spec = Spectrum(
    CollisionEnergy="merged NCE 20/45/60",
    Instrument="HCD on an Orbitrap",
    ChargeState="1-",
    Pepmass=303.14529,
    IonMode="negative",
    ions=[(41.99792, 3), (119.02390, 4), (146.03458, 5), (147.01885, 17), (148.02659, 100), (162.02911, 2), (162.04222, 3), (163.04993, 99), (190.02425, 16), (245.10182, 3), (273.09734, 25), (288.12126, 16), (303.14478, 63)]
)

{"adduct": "[M-H]-", "neutral_mass": "304.1535", "precursor_ion": "C15H19N4O3-", "fragments": "288.12126 C14H16N4O3-; 273.09734 C13H13N4O3-; 119.02390 C6H3N2O-", "neutral_losses": "CH3 (a methyl radical) to 288.12126", "diagnostic_ions": "41.99792 = cyanate", "formula": "C15H20N4O3", "rdbe": "8", "groups": "methoxy, aniline nitrogen, benzene ring", "smiles": "COc1ccc(OC)c(Nc2nc(=O)c(C(C)(C)C)n[nH]2)c1"}
